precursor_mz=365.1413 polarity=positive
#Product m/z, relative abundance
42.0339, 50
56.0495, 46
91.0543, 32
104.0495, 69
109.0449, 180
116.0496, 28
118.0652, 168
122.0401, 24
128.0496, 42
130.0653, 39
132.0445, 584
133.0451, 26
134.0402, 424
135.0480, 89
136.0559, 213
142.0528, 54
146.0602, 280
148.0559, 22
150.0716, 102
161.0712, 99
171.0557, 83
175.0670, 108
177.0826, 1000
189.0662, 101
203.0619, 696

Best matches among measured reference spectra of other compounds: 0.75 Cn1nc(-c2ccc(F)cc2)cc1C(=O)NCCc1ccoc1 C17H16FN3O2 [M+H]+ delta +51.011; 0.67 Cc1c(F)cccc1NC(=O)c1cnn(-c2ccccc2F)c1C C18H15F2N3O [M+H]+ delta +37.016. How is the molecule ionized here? [M+H]+. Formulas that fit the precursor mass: C14H22ClF5N2O (-0.2 ppm), C13H17FN10S (-0.6 ppm), C11H19F2N8O2P (+1.0 ppm), C20H17FN4O2 (+1.3 ppm), C10H23F3N6OS2 (+3.7 ppm); 53 CHNOPSFCl formulas within 5 ppm. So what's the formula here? C20H17FN4O2. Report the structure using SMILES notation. Cn1nc(-c2ccc(F)cc2)cc1C(=O)Nc1ccc2c(c1)C(=O)NCC2. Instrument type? Orbitrap ID-X. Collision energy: NCE 60%.
